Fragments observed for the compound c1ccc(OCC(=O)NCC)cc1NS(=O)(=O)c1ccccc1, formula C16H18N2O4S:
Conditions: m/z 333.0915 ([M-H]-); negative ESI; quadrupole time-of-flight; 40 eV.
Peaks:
#mass,int,Annotation
63.9619,4,O2S-
107.0374,2,C6H5NO-
141.0017,86,C6H5O2S-
156.0580,100,
182.0566,4,
182.0613,24,
183.0681,32,
247.0290,4,
247.0368,4,
248.0397,14,C12H10NO3S-
275.0849,8,C14H15N2O2S-
333.0931,20,C16H17N2O4S-
